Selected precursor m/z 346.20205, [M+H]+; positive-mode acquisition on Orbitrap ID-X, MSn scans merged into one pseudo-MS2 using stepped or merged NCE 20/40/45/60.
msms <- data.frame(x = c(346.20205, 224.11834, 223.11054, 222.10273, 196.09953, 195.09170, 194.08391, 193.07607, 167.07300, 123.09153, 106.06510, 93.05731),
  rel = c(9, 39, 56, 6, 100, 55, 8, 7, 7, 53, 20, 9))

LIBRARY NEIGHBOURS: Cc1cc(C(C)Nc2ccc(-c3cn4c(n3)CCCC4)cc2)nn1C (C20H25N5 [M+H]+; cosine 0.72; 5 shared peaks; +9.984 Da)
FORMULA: C21H23N5
SMILES: Cc1cccn2cc(-c3ccc(NC(C)c4cc(C)n(C)n4)cc3)nc12
